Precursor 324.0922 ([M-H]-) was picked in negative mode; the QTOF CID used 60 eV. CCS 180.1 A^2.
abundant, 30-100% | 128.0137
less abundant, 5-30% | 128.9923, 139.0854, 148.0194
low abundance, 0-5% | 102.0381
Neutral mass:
325.0993
Major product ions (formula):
128.9923 C6H3ClF-, 128.0137 C8H2NO-
Neutral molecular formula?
C15H17ClFN3O2
What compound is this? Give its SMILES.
O=C1CN(C(=O)NCc2ccc(F)c(Cl)c2)CN1CC1CC1
